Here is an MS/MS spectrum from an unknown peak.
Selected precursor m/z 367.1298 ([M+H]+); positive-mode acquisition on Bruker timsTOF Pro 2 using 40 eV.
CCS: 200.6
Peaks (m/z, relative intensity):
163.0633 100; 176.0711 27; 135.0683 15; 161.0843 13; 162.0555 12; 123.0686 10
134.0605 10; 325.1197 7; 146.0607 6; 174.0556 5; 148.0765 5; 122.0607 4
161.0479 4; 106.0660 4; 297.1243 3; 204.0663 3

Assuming [M+H]+, what neutral mass results? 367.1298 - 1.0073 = 366.1225 Da.
Mass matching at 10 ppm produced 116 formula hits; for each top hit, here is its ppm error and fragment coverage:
C17H19FN2O6 -0.5 ppm, 99%
C13H18N8O3S +0.7 ppm, 100%
C20H18N2O5 +2.6 ppm, 100%
C18H20F2N2O2S +3.2 ppm, 100%
Candidate C20H18N2O5 preferred (+2.6 ppm, RDBE 13); candidates such as C13H18N8O3S achieve the same coverage only with more heteroatom kinds.
Explained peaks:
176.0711 C10H10NO2+, loss of C10H9NO3
163.0633 C9H9NO2+, loss of C11H10NO3
162.0555 C9H8NO2+, loss of C11H11NO3
161.0843 C10H11NO+, loss of C10H8NO4
135.0683 C8H9NO+, loss of C12H10NO4
134.0605 C8H8NO+, loss of C12H11NO4
123.0686 C7H9NO+, loss of C13H10NO4
Assigned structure O=C1CCc2cc(OCC(=O)Oc3ccc4c(c3)CCC(=O)N4)ccc2N1; molecular formula C20H18N2O5.
